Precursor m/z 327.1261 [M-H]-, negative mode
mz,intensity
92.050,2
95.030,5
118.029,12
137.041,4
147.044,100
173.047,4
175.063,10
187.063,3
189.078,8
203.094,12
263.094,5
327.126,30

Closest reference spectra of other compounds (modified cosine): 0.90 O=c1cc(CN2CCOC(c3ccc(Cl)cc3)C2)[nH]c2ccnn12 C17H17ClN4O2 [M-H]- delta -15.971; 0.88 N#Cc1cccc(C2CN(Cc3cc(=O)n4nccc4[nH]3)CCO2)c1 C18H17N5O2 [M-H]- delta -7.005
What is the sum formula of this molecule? C17H17FN4O2
In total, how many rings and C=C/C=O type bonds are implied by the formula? 11
Propose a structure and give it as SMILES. O=c1cc(CN2CCOC(c3ccccc3F)C2)[nH]c2ccnn12
MS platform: Bruker timsTOF Pro 2
Collision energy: 40 eV
CCS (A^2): 182.0
